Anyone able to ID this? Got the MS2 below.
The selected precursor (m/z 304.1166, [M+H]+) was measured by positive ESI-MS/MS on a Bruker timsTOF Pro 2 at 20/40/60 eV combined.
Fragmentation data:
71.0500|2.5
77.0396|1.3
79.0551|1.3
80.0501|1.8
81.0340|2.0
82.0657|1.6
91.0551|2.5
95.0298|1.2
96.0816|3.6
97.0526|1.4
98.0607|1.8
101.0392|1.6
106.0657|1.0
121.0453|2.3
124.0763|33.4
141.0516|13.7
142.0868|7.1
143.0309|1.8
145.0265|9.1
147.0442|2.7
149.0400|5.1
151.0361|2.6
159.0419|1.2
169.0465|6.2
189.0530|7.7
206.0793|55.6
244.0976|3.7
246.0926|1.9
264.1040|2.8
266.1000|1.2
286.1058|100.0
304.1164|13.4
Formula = C14H16F3NO3
Groups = amide, alcohol, benzene ring, trifluoromethyl
Smiles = O=C(NCCOc1cccc(C(F)(F)F)c1)C1(O)CCC1
